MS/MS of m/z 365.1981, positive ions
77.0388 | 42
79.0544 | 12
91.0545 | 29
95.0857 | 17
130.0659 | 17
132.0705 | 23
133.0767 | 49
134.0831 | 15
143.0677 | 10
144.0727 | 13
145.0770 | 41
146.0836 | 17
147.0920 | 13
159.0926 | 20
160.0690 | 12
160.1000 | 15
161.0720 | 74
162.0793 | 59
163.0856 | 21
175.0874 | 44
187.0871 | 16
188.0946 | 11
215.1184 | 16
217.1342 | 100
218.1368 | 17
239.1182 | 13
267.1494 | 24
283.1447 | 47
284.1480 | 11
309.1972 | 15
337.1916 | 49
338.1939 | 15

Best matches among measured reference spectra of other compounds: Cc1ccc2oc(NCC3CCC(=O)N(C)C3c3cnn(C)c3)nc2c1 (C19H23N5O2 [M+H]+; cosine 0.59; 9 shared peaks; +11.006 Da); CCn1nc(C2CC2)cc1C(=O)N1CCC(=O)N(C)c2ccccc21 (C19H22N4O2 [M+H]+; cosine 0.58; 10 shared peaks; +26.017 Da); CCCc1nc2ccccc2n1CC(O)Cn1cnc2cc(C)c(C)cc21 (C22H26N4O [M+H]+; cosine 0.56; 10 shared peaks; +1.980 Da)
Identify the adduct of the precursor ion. [M+H]+
Formulas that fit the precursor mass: C9H27F2N8O3P (-1.0 ppm), C21H24N4O2 (+2.5 ppm), C20H29ClN2O2 (-2.6 ppm), C17H32O6S (-3.1 ppm), C13H28F4N4OS (-3.2 ppm); 49 CHNOPSFCl formulas within 10 ppm
Neutral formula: C21H24N4O2
Can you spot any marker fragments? 91.0545 = benzyl/tropylium, 77.0388 = phenyl
Substructure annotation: amide, lactam, benzene ring, alkyne
Q: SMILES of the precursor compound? C(CC1(CCC#C)N=N1)C(=O)Nc1ccc2c(c1)CCC(=O)N2CC1CC1
MS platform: Bruker timsTOF Pro 2
Energy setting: stepped 20/40/60 eV
Collision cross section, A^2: 198.4
